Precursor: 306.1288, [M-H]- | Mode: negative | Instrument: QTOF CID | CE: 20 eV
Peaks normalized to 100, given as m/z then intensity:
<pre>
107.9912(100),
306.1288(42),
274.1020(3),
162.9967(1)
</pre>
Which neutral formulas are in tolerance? C12H22FN3O3S (-1.7 ppm), C15H21N3O2S (+2.0 ppm), C17H22ClNO2 (+7.1 ppm), C17H19F2NO2 (-7.5 ppm), C9H21ClF3N5O (-8.5 ppm); 31 CHNOPSFCl formulas within 10 ppm. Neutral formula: C15H21N3O2S. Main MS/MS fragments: 274.1020 C14H16N3OS-; 107.9912 C5H2NS-. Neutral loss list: CH4O (methanol) to 274.1020. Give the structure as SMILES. COC1(C)CCCN(C(=O)NCc2ccc(C#N)s2)CC1. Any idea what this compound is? N-[(5-cyanothiophen-2-yl)methyl]-4-methoxy-4-methylazepane-1-carboxamide.
